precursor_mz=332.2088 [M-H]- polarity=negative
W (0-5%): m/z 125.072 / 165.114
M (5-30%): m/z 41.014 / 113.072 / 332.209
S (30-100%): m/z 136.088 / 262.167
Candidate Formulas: C17H35NOS2 (+0.2 ppm), C17H27N5O2 (-1.2 ppm), C16H31NO6 (+2.8 ppm), C14H28FN5O3 (-4.6 ppm); 6 CHNOPSFCl formulas within 5 ppm
Formula: C17H27N5O2
Fragments: 262.167 C13H20N5O-; 136.088 C7H10N3-; 113.072 C5H9N2O-
Smiles: c1(CNC(=O)C2CCCN2C(=O)CCC)nnc2n1CCCCC2
Instrument: Orbitrap ID-X, MSn scans merged into one pseudo-MS2
Collision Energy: merged NCE 20/30/40/60
